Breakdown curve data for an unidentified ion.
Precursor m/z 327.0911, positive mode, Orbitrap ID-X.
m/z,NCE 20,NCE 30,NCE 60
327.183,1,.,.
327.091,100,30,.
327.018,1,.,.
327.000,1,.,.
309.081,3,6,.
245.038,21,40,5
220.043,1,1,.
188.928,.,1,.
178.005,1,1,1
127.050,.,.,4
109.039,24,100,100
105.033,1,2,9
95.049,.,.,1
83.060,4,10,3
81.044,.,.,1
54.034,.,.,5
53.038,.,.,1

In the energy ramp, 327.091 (C16H15N4O2S+) starts as the base peak and 109.039 (C5H5N2O+) ends as it.
Adduct	[M+H]+
Formula	C16H14N4O2S
Smiles	CC(=O)c1sc(NC(=O)c2ccnn2C)nc1-c1ccccc1
